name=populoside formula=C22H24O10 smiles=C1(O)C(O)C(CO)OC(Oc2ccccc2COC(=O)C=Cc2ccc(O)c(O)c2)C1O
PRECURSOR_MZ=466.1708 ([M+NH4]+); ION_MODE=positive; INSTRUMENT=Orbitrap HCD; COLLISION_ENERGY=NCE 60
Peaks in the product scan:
>30%: 107.0489 [C7H7O+]
5-30%: 79.0540 [C6H7+]
<5%: 95.0488 [C6H7O+] 131.0491 [C9H7O+] 133.0645 [C9H9O+] 163.0390 [C9H7O3+]
